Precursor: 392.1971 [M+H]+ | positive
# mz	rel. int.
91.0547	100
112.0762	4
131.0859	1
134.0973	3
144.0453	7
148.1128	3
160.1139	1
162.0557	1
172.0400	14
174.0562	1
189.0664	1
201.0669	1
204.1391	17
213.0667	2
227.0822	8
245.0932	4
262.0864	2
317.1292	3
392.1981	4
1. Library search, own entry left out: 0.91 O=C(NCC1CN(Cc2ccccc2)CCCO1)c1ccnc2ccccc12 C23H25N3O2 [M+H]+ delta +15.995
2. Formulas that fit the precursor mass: C23H25N3O3 (+0.6 ppm), C16H25N9OS (-1.2 ppm), C21H24F3N3O (+6.8 ppm), C15H32F2NO6P (-9.5 ppm); 80 CHNOPSFCl formulas within 10 ppm
3. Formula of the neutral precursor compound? C23H25N3O3
4. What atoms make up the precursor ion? C23H26N3O3+
5. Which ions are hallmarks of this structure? 91.0547 = benzyl/tropylium
6. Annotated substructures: amide; tertiary amine; benzene ring; pyridine
7. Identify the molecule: N-[(4-benzyl-1,4-oxazepan-2-yl)methyl]-1-oxo-1,2-dihydroisoquinoline-3-carboxamide
8. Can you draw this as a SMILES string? O=C(NCC1CN(Cc2ccccc2)CCCO1)c1cc2ccccc2c(=O)[nH]1
9. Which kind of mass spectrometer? Bruker timsTOF Pro 2
10. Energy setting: 40 eV
11. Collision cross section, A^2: 194.8
